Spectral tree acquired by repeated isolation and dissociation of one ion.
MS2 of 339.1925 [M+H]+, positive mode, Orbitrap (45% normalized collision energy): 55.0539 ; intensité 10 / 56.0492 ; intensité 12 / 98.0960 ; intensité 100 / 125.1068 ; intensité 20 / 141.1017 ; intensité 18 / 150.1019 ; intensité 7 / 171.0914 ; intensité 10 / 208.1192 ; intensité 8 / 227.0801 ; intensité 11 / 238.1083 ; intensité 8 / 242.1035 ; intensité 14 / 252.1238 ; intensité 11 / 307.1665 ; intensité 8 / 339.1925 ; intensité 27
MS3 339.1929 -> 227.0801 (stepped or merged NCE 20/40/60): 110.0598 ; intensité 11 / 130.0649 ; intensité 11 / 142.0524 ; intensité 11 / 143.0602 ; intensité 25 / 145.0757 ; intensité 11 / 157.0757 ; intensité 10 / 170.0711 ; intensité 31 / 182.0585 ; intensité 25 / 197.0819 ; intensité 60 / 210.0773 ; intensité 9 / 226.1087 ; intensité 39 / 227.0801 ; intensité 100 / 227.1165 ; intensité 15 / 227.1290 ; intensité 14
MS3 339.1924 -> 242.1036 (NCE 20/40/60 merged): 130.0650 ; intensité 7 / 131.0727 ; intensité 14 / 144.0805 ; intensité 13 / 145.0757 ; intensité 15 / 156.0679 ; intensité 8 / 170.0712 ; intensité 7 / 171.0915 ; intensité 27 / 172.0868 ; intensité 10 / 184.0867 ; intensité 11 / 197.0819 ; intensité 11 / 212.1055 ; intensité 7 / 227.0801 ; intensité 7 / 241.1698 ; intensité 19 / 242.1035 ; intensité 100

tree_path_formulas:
C18H23N6O+ -(C7H14N)-> C11H9N5O+
C18H23N6O+ -(C6H11N)-> C12H12N5O+
{"formula": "C18H22N6O", "smiles": "c1(Nc2cccc(C)c2C)nc2nonc2nc1N1CCC(C)CC1"}
